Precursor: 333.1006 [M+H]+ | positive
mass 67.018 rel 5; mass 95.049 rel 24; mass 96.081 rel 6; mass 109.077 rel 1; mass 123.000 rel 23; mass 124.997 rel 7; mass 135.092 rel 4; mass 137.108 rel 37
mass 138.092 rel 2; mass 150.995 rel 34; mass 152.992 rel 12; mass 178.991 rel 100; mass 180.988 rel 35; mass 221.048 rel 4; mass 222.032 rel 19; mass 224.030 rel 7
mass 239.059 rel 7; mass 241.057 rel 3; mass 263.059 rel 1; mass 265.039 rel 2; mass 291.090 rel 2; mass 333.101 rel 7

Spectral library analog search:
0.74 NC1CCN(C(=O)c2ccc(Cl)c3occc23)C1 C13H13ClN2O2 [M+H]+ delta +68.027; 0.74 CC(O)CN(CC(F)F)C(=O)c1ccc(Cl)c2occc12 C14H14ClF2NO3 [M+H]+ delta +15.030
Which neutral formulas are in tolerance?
C13H18FN2O5P (-1.2 ppm), C17H17ClN2O3 (+1.7 ppm), C11H19ClF2N2O5 (-5.2 ppm); 83 CHNOPSFCl formulas within 10 ppm
What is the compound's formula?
C17H17ClN2O3
Functional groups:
amide, lactam, benzene ring, furan, aryl chloride
Translate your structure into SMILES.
O=C1CC2(CCC2)N(C(=O)c2ccc(Cl)c3occc23)CCN1
Compound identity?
5-(7-chloro-1-benzofuran-4-carbonyl)-5,8-diazaspiro[3.6]decan-9-one
Instrument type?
Bruker timsTOF Pro 2
Energy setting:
20/40/60 eV combined
Collision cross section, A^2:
173.1
